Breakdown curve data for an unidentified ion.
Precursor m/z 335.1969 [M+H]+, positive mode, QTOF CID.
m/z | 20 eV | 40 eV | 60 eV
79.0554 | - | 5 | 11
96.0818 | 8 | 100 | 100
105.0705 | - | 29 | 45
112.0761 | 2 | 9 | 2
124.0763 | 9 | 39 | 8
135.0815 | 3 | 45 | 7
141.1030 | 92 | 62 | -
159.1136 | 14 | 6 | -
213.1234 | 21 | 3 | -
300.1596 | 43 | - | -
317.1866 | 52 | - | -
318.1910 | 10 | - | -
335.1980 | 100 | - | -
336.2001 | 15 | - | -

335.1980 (C18H27N2O4+) is most intense at low collision energy but is overtaken by 96.0818 (C6H10N+) at high collision energy.
Provide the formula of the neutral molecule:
C18H26N2O4
What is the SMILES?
Cc1cccc(C)c1OCCC(=O)N1CCCC(O)(CC(N)=O)C1
